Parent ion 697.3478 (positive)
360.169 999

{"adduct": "[2M+Na]+", "neutral_mass": "337.1790", "formula": "C20H23N3O2", "fragments": "360.169 C20H23N3NaO2+", "rdbe": "11", "instrument": "Bruker timsTOF Pro 2", "collision_energy": "20 eV", "ccs": "259.7"}
